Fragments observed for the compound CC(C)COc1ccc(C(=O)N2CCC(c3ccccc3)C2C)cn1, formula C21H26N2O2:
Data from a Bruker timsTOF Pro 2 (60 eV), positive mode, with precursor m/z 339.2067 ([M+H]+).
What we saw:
dominant, over 30% | 94.030 117.071 122.025 124.040 160.113
intermediate, 5 to 30% | 78.035 91.055 105.071 106.030 115.055 128.063 129.070 130.079 143.086 144.082 145.096
Ion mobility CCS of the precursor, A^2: 193.2
